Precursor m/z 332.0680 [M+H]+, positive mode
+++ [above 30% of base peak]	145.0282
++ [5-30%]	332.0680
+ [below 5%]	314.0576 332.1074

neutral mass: 331.0611
candidate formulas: C14H16F2NO2PS (-0.1 ppm), C8H15F5NO5P (-0.2 ppm), C9H18ClN3O6S (+0.7 ppm), C17H14ClNO4 (-1.2 ppm), C11H9N9O2S (+2.2 ppm); 42 CHNOPSFCl formulas within 5 ppm
formula: C17H14ClNO4
groups: amide, methoxy, benzene ring, furan, aryl chloride
smiles: COc1cc(NC(=O)c2cc3ccccc3o2)c(OC)cc1Cl
instrument: Orbitrap ID-X
collision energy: 20% (normalized)
